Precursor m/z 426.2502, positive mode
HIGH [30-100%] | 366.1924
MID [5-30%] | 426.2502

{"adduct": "[M+H]+", "formula": "C23H31N5O3", "rdbe": "11", "groups": "amide, piperidine, furan", "smiles": "CC(C)OCc1ccc(C(=O)N2CCC(c3nnc4ccc(C(C)(C)C)nn34)CC2)o1", "instrument": "Orbitrap ID-X", "collision_energy": "NCE 15"}
